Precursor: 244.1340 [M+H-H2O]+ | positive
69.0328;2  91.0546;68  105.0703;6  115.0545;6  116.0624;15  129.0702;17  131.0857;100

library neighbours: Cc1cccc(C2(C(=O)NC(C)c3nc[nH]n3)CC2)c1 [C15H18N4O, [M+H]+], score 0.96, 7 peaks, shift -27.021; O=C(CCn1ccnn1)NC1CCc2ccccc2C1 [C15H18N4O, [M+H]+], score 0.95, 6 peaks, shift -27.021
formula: C15H19NO3
smiles: O=C(NC1(c2ccccc2)CCC1)C1COCCO1
name: N-(1-phenylcyclobutyl)-1,4-dioxane-2-carboxamide
instrument: Bruker timsTOF Pro 2
collision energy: 40 eV
ccs: 153.5
